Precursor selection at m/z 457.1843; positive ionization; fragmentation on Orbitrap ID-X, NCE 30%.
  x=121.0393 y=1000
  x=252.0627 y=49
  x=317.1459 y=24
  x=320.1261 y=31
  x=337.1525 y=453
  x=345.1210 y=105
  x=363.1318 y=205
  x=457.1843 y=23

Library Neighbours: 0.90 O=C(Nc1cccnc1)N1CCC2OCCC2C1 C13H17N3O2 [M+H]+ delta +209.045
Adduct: [M+H]+
Formula: C24H23F3N4O2
Fragments: 363.1318 C19H18F3N2O2+, 337.1525 C18H20F3N2O+, 121.0393 C6H5N2O+
Smiles: O=C(Nc1cccnc1)N1CCC(Cc2cccc(Oc3ccc(C(F)(F)F)cn3)c2)CC1
